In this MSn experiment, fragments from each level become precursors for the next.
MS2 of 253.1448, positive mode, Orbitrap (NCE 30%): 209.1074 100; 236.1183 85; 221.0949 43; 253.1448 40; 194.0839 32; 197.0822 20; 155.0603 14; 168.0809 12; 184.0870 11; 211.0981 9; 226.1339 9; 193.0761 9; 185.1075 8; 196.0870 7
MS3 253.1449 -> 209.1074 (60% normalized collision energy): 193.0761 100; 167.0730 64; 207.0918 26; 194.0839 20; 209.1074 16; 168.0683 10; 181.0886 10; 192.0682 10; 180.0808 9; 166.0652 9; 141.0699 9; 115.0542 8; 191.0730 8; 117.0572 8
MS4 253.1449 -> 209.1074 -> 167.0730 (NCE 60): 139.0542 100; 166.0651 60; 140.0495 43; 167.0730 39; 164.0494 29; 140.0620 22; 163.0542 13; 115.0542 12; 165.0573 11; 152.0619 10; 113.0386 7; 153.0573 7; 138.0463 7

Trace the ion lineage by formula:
C15H17N4+ -(CH4N2)-> C14H13N2+ -(C2H4N)-> C12H9N+
ADDUCT: [M+H]+
FORMULA: C15H16N4
SMILES: CC1CCN(c2cccc(-n3cccn3)c2C#N)C1
